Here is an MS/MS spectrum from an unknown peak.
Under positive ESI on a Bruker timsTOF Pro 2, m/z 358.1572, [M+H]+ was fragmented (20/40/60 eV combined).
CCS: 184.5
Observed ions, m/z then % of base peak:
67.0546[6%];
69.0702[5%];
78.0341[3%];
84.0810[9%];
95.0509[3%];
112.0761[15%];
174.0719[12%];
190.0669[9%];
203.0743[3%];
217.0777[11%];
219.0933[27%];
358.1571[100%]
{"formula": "C19H20FN3O3", "smiles": "O=C1CCCCC(C(=O)NCc2ccnc(Oc3ccc(F)cc3)c2)N1", "name": "N-{[2-(4-fluorophenoxy)pyridin-4-yl]methyl}-7-oxoazepane-2-carboxamide"}
